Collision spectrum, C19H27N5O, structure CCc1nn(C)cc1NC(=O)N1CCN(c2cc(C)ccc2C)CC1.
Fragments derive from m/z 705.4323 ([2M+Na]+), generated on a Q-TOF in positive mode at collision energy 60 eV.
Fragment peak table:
364.2114:100[C19H27N5NaO+] 213.1399:4 213.1358:17[C12H18N2Na+] 213.1284:2 174.0679:5[C9H8N3O+]
